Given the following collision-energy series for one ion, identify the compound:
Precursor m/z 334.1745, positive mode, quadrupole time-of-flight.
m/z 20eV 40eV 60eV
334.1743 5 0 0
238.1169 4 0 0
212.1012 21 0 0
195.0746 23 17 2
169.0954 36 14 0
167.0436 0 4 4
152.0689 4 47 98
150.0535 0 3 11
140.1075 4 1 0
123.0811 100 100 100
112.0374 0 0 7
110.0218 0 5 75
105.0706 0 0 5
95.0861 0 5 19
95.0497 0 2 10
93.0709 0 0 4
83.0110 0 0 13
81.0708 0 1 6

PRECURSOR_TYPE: [M+H]+
Product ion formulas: 212.1012 C7H13F3N3O+, 195.0746 C7H10F3N2O+, 169.0954 C6H12F3N2+, 152.0689 C6H9F3N+, 150.0535 C6H7F3N+, 110.0218 C3H3F3N+, 95.0861 C7H11+, 83.0110 C2H2F3+
Neutral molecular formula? C15H22F3N3O2
Give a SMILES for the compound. Cc1cc(C(C)NC(=O)NC2CCN(CC(F)(F)F)C2)c(C)o1
